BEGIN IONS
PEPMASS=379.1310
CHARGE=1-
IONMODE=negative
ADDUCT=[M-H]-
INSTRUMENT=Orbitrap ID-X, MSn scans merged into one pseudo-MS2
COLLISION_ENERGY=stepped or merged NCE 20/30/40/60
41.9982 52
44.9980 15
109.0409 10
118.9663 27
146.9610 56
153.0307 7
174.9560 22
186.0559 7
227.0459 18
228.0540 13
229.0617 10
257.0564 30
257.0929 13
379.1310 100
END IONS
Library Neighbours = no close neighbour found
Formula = C21H20N2O5
Smiles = CC1=C(C(=O)OCCc2ccccc2)C(c2ccc3c(c2)OCO3)NC(=O)N1
